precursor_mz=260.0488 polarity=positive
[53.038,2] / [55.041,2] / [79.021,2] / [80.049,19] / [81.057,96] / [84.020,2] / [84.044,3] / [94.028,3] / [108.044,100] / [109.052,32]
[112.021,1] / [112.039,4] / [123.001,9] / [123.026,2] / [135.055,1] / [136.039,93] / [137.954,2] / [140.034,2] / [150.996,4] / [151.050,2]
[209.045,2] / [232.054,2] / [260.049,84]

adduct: [M+H]+
neutral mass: 259.0415
formula: C12H9N3O2S
fragments: 150.996 C6H3N2OS+, 123.001 C5H3N2S+, 109.052 C6H7NO+, 108.044 C6H6NO+, 81.057 C5H7N+, 80.049 C5H6N+
smiles: Cn1c(-c2nc(-c3ccsc3)no2)cccc1=O
instrument: Orbitrap ID-X
collision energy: NCE 20/30/60 merged
